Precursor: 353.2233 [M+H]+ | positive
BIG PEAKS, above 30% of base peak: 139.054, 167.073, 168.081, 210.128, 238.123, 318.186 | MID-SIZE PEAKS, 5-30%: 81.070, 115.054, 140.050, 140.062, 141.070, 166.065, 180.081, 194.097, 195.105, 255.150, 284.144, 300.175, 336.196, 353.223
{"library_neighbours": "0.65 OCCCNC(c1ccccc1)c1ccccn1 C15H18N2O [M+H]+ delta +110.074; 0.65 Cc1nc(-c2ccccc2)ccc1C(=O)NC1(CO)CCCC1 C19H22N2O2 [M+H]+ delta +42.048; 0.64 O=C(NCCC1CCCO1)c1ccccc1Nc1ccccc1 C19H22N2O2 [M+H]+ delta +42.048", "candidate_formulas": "C15H28N8S (+0.7 ppm), C14H30ClFN6O (+1.9 ppm), C20H33O3P (-2.0 ppm), C22H28N2O2 (+2.7 ppm); 15 CHNOPSFCl formulas within 5 ppm", "formula": "C22H28N2O2", "neutral_losses": "H3N (ammonia) to 336.196", "smiles": "CC(C)c1ccc(-c2ccc(NC3CCC(O)CC3)c(C(N)=O)c2)cc1", "name": "Grp94 Inhibitor-1", "instrument": "Orbitrap ID-X, MSn scans merged into one pseudo-MS2", "collision_energy": "merged NCE 20/30/40/60"}
